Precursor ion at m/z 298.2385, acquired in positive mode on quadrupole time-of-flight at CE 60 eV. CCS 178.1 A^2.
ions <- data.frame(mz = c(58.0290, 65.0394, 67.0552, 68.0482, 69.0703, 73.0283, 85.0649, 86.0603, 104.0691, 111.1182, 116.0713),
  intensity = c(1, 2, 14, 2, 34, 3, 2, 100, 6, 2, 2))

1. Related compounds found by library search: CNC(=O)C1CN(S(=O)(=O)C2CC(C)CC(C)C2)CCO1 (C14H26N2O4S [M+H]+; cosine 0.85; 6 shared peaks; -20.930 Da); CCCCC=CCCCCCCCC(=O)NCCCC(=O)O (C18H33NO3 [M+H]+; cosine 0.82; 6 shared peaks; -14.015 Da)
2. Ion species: [M+H]+
3. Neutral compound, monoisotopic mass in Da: 297.2304
4. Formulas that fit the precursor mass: C17H31NO3 (+2.8 ppm), C15H28FN5 (-5.6 ppm), C10H28FN7O2 (+8.0 ppm), C12H29F2N5O (-9.4 ppm)
5. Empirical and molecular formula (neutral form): C17H31NO3
6. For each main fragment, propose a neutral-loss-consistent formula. 86.0603 C4H8NO+; 69.0703 C5H9+; 67.0552 C5H7+
7. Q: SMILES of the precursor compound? CC1CCCC(C)C1N(C)C(=O)CCOC1CCOCC1
